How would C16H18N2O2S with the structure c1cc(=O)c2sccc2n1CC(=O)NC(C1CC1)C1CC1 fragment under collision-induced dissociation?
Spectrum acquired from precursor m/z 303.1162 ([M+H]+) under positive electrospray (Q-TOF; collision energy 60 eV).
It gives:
strong (>30%): 152.017
medium (5-30%): 67.054 136.022 164.017 165.025 209.038
weak (<5%): 77.039 79.055 80.050 97.011 110.006 124.022 134.007 192.011
CCS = 174.0
